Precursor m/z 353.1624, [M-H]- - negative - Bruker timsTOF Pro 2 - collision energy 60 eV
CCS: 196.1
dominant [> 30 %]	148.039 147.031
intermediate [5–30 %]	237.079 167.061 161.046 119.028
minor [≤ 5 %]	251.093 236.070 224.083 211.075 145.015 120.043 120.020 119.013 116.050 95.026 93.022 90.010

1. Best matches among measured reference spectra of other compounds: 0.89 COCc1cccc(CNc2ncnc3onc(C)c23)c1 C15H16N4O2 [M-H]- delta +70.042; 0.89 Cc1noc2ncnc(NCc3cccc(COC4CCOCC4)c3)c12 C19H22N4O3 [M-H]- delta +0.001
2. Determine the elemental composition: C19H22N4O3
3. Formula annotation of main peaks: 237.079 C13H9N4O-, 224.083 C13H10N3O-, 161.046 C7H5N4O-, 147.031 C6H3N4O-, 145.015 C6HN4O-, 120.020 C5H2N3O-
4. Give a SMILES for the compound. Cc1noc2ncnc(NCc3ccc(COC4CCOCC4)cc3)c12
